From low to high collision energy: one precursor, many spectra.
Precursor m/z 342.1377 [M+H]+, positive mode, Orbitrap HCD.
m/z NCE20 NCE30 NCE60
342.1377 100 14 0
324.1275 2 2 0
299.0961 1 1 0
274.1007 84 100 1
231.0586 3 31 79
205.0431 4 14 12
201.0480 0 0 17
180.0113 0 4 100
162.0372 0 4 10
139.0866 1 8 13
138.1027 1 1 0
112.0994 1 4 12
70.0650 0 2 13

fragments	274.1007 C14H16N3OS+; 231.0586 C12H11N2OS+; 205.0431 C10H9N2OS+; 201.0480 C11H9N2S+; 139.0866 C7H11N2O+; 112.0994 C6H12N2+; 70.0650 C4H8N+
formula	C17H19N5OS
smiles	O=C(c1nc2ccccc2s1)N1CCN(CCn2cccn2)CC1
